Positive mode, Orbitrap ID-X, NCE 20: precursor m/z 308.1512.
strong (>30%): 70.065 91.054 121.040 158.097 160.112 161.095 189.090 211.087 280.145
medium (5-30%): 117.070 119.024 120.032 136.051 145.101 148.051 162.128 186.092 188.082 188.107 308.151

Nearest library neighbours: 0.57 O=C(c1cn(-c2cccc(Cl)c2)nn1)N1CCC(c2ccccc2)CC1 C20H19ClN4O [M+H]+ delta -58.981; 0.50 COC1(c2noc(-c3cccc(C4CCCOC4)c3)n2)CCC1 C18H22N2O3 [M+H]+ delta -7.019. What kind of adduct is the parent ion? [M+H]+. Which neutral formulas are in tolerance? C17H17N5O (+2.0 ppm), C16H22ClN3O (-4.0 ppm), C9H21F4N5S (-4.7 ppm); 13 CHNOPSFCl formulas within 5 ppm. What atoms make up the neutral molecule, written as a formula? C17H17N5O. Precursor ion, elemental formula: C17H18N5O+. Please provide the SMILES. O=C(c1ccc2nnnn2c1)N1CCCC1Cc1ccccc1.
